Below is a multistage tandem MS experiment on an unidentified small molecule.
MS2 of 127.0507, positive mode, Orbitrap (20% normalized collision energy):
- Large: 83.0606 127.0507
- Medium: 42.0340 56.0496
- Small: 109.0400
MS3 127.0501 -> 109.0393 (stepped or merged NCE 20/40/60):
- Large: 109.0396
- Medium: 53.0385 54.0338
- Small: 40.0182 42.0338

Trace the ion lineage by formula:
C5H7N2O2+ -(H2O)-> C5H5N2O+
adduct: [M+H]+
formula: C5H6N2O2
smiles: Cc1[nH]ncc1C(=O)O
